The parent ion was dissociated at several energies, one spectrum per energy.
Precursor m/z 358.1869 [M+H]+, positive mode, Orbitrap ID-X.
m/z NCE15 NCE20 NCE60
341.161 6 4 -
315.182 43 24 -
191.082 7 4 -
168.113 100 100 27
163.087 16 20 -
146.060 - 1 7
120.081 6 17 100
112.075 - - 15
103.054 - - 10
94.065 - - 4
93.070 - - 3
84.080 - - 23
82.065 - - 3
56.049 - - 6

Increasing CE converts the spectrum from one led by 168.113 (C8H14N3O+) to one led by 120.081 (C8H10N+).
1. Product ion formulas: 315.182 C17H23N4O2+; 168.113 C8H14N3O+; 163.087 C9H11N2O+; 120.081 C8H10N+; 112.075 C6H10NO+; 84.080 C5H10N+
2. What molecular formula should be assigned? C18H23N5O3
3. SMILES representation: Cc1noc(C2CCN(C(=O)C(Cc3ccccc3)NC(N)=O)CC2)n1
